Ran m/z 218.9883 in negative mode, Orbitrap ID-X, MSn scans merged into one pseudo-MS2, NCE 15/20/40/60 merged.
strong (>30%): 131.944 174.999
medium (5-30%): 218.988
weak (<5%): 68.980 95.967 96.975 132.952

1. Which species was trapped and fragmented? [M-H]-
2. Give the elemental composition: C8H9ClO3S
3. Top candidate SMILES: C(=O)(O)c1cc(OC(C)C)c(Cl)s1
4. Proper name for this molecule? 5-Chloro-4-isopropoxythiophene-2-carboxylic acid
